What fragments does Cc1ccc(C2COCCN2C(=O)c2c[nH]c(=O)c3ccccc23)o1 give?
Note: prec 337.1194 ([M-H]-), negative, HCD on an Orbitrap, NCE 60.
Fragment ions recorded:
# mass|height|ion
41.9981|16|CNO-
81.0340|12|C5H5O-
95.0497|4|C6H7O-
102.0343|4|C7H4N-
138.0554|5|C7H8NO2-
143.0369|34|C9H5NO-
144.0448|100|C9H6NO-
146.0241|6|C8H4NO2-
169.0400|44|C10H5N2O-
182.0478|4|C11H6N2O-
183.0556|86|C11H7N2O-
213.0661|7|C12H9N2O2-
